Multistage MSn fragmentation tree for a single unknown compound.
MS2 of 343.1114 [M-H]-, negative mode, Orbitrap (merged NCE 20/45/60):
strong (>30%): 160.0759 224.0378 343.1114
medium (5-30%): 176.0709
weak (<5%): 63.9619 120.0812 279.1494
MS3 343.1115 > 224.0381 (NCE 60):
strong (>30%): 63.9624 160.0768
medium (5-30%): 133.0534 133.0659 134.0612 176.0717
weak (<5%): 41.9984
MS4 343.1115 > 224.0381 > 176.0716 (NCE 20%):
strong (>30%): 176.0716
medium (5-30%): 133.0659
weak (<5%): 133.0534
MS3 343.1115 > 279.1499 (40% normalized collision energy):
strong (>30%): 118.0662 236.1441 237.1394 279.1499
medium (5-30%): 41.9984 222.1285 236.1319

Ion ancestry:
C18H19N2O3S- -(C8H9N)-> C10H10NO3S- -(OS)-> C10H10NO2-
Question: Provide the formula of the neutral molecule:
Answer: C18H20N2O3S
Question: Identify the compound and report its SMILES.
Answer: Cc1cccc(C)c1NS(=O)(=O)c1ccc(C2CNC(=O)C2)cc1
